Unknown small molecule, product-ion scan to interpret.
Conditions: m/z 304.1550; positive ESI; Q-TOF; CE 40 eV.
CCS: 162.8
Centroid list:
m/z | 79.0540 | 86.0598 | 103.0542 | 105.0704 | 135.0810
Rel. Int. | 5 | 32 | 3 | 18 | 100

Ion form [M+H-NH3]+; neutral M computed as 304.1550 + 16.0193 = 320.1743.
Formula: C17H24N2O4, +2.1 ppm, RDBE 7 (one of 27 candidates at 10 ppm).
Taking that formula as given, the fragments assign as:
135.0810 C9H11O+, loss of C8H11NO3
105.0704 C8H9+, loss of C9H13NO4
103.0542 C8H7+, loss of C9H15NO4
86.0598 C4H8NO+, loss of C13H14O3
79.0540 C6H7+, loss of C11H15NO4
Annotated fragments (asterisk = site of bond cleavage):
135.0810 *C(C)c1ccccc1OC
105.0704 *c1ccccc1C(*)C
103.0542 *c1ccccc1C(*)C
79.0540 *c1ccccc1*
The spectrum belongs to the C17H24N2O4 compound COc1ccccc1C(C)CC(=O)N1CCOCC1CC(N)=O.
